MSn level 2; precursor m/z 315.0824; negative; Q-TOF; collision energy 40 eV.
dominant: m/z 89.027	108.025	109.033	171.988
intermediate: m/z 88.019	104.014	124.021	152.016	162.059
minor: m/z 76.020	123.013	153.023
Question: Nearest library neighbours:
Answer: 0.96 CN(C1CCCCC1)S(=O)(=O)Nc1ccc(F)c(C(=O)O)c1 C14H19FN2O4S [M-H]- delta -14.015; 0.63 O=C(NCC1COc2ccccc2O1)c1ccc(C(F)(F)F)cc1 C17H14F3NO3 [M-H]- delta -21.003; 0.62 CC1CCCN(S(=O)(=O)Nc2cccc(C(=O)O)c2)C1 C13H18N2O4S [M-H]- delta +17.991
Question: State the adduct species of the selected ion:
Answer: [M-H]-
Question: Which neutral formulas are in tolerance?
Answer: C13H14F6O2 (-0.4 ppm), C15H21ClO3S (-1.0 ppm), C13H17FN2O4S (+1.2 ppm), C16H16N2O3S (+4.8 ppm), C10H21FN2O4S2 (-9.5 ppm); 65 CHNOPSFCl formulas within 10 ppm
Question: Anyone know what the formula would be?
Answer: C13H17FN2O4S
Question: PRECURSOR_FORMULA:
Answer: C13H16FN2O4S-
Question: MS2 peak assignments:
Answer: 171.988 C6H3FNO2S-; 162.059 C6H12NO2S-; 108.025 C6H3FN-; 89.027 C6H3N-; 88.019 C6H2N-
Question: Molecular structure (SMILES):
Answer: CC1CCN(S(=O)(=O)Nc2ccc(F)c(C(=O)O)c2)CC1
